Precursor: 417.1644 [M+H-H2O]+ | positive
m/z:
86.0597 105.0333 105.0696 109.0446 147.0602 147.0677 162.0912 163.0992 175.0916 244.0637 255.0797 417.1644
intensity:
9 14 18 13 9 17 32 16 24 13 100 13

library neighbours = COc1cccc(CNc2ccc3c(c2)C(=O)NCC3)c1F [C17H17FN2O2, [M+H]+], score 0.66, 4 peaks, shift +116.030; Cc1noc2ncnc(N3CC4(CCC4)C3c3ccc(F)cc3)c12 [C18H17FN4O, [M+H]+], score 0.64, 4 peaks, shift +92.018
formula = C22H27FN2O4S
fragments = 255.0797 C11H15N2O3S+, 175.0916 C12H12F+, 162.0912 C10H12NO+, 147.0677 C9H9NO+, 105.0696 C8H9+
smiles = CCN(C)C(=O)c1cccc(S(=O)(=O)N2CCC(O)(Cc3ccccc3F)CC2)c1
instrument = Orbitrap ID-X
collision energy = merged NCE 20/30/60
